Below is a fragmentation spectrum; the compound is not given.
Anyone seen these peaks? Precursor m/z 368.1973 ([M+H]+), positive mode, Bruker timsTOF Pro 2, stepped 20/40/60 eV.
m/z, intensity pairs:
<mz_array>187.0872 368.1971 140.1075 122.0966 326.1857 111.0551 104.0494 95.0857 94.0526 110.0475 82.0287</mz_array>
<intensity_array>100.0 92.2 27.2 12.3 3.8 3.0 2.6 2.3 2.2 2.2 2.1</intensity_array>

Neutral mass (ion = [M+H]+): 368.1973 - 1.0073 = 367.1900 Da.
Tolerance 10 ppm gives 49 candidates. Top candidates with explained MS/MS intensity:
C14H25N9OS -0.7 ppm, 100%
C21H25N3O3 +1.2 ppm, 100%
C18H26FN3O4 -1.9 ppm, 100%
Coverage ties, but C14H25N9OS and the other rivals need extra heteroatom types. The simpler C21H25N3O3 is right (+1.2 ppm; RDBE 11).
Formulas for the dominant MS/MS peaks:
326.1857 C19H24N3O2+, loss of ketene (C2H2O)
187.0872 C11H11N2O+, loss of C10H15NO2
140.1075 C8H14NO+, loss of C13H12N2O2
122.0966 C8H12N+, loss of C13H14N2O3
111.0551 C5H7N2O+, loss of C16H19NO2
Fragment-to-structure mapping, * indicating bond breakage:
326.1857 *N1CCC(CCC(=O)Nc2cnccc2Oc2ccccc2)CC1
187.0872 *Nc1cnccc1Oc1ccccc1
140.1075 *CC1CCN(C(C)=O)CC1
111.0551 *Nc1cnccc1O*
Structure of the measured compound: 3-(1-acetylpiperidin-4-yl)-N-(4-phenoxypyridin-3-yl)propanamide, C21H25N3O3, N(C(=O)CCC1CCN(C(C)=O)CC1)c1cnccc1Oc1ccccc1.
